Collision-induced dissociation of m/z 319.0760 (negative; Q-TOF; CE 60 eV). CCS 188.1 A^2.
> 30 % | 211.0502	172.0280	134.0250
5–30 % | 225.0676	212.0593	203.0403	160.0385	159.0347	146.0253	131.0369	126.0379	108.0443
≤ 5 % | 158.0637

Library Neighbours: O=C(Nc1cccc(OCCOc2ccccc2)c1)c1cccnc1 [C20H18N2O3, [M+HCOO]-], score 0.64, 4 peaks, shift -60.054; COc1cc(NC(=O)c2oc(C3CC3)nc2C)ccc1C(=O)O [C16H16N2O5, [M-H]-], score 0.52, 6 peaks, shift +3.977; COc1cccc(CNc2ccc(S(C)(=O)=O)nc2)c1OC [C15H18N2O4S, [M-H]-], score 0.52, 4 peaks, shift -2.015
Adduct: [M-H]-
Formula: C15H16N2O4S
Fragments: 134.0250 C7H4NO2-; 126.0379 C6H8NS-; 108.0443 C6H6NO-
Smiles: CC(C)c1nc(C(=O)Nc2cccc(OCC(=O)O)c2)cs1
